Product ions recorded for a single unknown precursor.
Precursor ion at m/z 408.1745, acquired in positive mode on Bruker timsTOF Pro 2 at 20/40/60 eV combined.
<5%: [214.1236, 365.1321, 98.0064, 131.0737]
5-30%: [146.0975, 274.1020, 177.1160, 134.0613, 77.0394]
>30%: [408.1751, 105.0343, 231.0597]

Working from [M+H]+: M = 408.1745 - 1.0073 = 407.1672 Da.
Elemental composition C23H25N3O2S (+1.2 ppm, RDBE 13), picked from 130 formulas within 10 ppm.
So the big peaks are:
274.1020 C14H16N3OS+, loss of C9H10O
231.0597 C12H11N2OS+, loss of C11H15NO
177.1160 C11H15NO+, loss of C12H11N2OS
146.0975 C10H12N+, loss of C13H14N2O2S
105.0343 C7H5O+, loss of C16H21N3OS; benzoyl
Identified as C1(c2ccccc2C)CN(Cc2csc(CNC(=O)c3ccccc3)n2)CCO1 (molecular formula C23H25N3O2S).
